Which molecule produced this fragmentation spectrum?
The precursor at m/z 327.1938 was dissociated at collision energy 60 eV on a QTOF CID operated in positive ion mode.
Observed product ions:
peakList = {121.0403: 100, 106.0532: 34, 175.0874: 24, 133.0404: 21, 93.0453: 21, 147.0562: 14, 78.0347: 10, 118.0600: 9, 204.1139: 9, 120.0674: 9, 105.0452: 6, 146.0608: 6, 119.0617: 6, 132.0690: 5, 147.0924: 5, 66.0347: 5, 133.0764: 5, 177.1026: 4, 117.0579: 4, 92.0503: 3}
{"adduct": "[M+H]+", "neutral_mass": "326.1855", "precursor_ion": "C17H23N6O+", "fragments": "175.0874 C10H11N2O+, 121.0403 C6H5N2O+, 106.0532 C6H6N2+", "formula": "C17H22N6O", "rdbe": "10", "groups": "amide, pyridine, pyrrolidine", "smiles": "O=C(c1ccc(NCC2CC2)nc1)N1CCCC1Cn1ccnn1"}
